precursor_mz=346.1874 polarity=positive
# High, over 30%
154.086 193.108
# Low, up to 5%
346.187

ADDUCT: [M+H]+
FORMULA: C17H23N5O3
RDBE: 9
SMILES: COc1cc(NC(=O)Nc2c(C)nc(N(C)C)nc2C)cc(OC)c1
INSTRUMENT: Orbitrap ID-X
COLLISION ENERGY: NCE 30
